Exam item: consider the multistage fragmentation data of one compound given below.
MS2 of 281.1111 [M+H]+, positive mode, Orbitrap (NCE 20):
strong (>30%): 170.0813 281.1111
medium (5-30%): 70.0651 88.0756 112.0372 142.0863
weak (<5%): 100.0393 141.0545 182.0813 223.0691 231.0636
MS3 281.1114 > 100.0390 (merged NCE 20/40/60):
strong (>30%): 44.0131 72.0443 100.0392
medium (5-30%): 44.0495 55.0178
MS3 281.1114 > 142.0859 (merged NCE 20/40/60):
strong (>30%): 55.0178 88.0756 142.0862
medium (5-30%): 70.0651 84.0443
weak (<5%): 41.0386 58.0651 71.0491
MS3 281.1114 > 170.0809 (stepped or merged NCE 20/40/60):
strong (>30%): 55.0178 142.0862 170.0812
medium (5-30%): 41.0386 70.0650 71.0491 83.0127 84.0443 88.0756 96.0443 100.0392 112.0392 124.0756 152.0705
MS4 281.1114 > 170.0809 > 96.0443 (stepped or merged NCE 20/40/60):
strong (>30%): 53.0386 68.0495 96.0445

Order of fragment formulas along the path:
C11H16F3N2O3+ -(C7H10F3NO)-> C4H6NO2+
C11H16F3N2O3+ -(C4H4F3NO)-> C7H12NO2+
C11H16F3N2O3+ -(C3H4F3N)-> C8H12NO3+ -(C3H6O2)-> C5H6NO+
- Formula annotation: C11H15F3N2O3
- Compound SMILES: O=C1CC(C(=O)N2CC(CO)C2)CN1CC(F)(F)F
